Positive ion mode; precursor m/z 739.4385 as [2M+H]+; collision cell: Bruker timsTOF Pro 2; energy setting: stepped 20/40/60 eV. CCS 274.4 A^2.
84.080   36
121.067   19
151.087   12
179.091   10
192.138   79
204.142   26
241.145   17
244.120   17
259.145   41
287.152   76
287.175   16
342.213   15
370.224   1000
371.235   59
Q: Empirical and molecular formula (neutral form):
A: C20H27N5O2
Q: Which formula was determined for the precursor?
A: C40H55N10O4+
Q: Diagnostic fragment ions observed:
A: 84.080 = tetrahydropyridinium (piperidine type)
Q: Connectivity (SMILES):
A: COc1ccccc1CC1CCCN1C(=O)c1cn(C2CCNCC2)nn1
